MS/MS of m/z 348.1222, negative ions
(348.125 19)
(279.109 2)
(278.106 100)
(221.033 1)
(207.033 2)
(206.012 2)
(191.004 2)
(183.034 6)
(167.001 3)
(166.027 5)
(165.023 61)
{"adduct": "[M-H]-", "formula": "C16H20ClN5O2", "fragments": "278.106 C15H12N5O-, 183.034 C8H8ClN2O-, 165.023 C8H6ClN2-", "smiles": "CC(=O)Nc1ccc(Cl)cc1NC(=O)c1cn(CCC(C)C)nn1", "instrument": "Bruker timsTOF Pro 2", "collision_energy": "20 eV", "ccs": "207.2"}
